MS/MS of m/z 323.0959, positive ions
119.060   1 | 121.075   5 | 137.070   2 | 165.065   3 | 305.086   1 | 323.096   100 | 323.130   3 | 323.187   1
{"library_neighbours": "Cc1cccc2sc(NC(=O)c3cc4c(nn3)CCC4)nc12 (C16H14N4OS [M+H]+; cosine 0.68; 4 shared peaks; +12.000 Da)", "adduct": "[M+H]+", "formula": "C17H14N4OS", "fragments": "121.075 C7H9N2+", "smiles": "n1cnc(C(=O)Nc2nc(-c3ccccc3)cs2)cc1C1CC1", "instrument": "Orbitrap ID-X", "collision_energy": "NCE 20%"}
